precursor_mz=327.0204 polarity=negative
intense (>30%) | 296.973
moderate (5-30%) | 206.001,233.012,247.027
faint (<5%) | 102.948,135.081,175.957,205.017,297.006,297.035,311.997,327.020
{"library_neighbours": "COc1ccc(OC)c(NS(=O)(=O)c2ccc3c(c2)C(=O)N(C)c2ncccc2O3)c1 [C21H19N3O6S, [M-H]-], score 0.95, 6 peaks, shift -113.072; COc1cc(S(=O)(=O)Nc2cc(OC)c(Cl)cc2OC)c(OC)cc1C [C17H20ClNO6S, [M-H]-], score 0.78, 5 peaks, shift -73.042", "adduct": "[M-H]-", "candidate_formulas": "C8H14Cl2N6O2S (+0.2 ppm), C15H14Cl2O4 (+2.3 ppm), C13H13ClN2O4S (-2.4 ppm), C13H10ClF5O2 (-3.9 ppm); 60 CHNOPSFCl formulas within 5 ppm", "formula": "C13H13ClN2O4S", "smiles": "COc1ccc(OC)c(NS(=O)(=O)c2ccc(Cl)nc2)c1", "name": "6-chloro-N-(2,5-dimethoxyphenyl)-3-pyridinesulfonamide", "instrument": "Orbitrap ID-X", "collision_energy": "NCE 45%"}
